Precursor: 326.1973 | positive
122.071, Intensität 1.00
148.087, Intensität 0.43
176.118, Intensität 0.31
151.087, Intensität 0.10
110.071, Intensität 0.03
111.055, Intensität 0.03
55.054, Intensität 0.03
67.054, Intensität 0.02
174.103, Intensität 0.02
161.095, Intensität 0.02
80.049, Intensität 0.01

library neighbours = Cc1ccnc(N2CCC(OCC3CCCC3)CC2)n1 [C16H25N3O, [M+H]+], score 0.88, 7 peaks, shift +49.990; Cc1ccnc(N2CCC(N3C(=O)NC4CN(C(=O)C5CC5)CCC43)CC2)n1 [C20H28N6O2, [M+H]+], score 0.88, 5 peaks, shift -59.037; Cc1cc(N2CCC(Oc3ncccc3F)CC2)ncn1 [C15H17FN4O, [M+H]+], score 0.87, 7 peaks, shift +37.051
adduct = [M+H]+
neutral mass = 325.1903
formula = C18H23N5O
groups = piperidine, pyrimidine
smiles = Cc1ccnc(N2CCC(n3nc4c(cc3=O)CCCC4)CC2)n1
instrument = Orbitrap ID-X
collision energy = NCE 60%
